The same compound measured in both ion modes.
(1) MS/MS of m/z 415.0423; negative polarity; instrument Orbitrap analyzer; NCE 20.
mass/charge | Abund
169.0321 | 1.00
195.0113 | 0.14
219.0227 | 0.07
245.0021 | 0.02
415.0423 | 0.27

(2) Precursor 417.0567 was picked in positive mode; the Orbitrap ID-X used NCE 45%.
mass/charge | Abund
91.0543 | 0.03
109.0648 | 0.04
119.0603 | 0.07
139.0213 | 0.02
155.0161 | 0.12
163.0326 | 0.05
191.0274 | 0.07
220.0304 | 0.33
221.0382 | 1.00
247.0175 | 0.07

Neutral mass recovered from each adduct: 416.0496 from 415.0423 as [M-H]-; 416.0494 from 417.0567 as [M+H]+.
- Molecular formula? C19H16N2O5S2
- List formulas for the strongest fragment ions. from the [M-H]- precursor, 219.0227 C10H7N2O2S-; 195.0113 C9H7O3S-; 169.0321 C8H9O2S-
- Assigned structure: Cc1ccc(S(=O)(=O)CC(=O)Nc2nc(-c3ccc4c(c3)OCO4)cs2)cc1
